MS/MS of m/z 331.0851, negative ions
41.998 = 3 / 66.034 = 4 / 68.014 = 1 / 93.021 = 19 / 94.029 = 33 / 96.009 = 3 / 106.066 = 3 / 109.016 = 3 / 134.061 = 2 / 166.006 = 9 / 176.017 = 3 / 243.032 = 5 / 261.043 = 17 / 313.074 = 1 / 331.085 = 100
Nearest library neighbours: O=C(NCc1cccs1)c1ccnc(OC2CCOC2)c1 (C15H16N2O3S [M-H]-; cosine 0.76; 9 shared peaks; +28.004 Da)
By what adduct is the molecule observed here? [M-H]-
MolecularFormula: C17H17ClN2O3
Interpreted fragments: 261.043 C13H10ClN2O2-, 243.032 C13H8ClN2O-, 166.006 C8H5ClNO-, 94.029 C5H4NO-, 66.034 C4H4N-
Proposed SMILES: Cc1ccc(Cl)cc1NC(=O)c1ccnc(OC2CCOC2)c1
MS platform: Orbitrap ID-X
CE: NCE 20/45/60 merged
